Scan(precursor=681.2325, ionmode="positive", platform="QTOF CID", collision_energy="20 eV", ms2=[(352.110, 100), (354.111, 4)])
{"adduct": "[2M+Na]+", "formula": "C14H20FN3O3S"}
